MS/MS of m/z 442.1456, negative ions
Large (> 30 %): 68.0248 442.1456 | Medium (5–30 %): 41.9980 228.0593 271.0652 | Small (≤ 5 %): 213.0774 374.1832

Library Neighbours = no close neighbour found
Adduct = [M-H]-
Formula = C23H21N7OS
Rdbe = 17
Smiles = Cc1nn(C)c2nc(-c3cccs3)cc(C(=O)NCc3ccccc3Cn3cncn3)c12
Instrument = Orbitrap ID-X
Collision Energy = NCE 20%
